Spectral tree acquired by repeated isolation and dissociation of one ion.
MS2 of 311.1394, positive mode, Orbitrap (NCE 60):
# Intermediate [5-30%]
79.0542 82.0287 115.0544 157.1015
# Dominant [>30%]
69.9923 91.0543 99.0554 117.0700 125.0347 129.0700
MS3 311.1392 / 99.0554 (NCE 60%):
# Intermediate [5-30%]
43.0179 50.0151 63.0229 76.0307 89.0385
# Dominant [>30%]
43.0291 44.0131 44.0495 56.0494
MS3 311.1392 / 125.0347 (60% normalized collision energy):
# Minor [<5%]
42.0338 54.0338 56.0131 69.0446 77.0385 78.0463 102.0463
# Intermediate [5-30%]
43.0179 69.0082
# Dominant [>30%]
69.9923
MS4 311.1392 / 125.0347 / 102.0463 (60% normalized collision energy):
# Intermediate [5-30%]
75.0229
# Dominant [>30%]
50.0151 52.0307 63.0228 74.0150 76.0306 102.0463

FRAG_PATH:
C18H19N2O3+, minus C14H12O2 gives C4H7N2O+
C18H19N2O3+, minus C13H14O gives C5H5N2O2+
Adduct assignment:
[M+H]+
Deduce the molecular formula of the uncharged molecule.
C18H18N2O3
What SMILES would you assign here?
Cc1cc(N2C(=O)C3CCC(c4ccccc4)CC3C2=O)no1
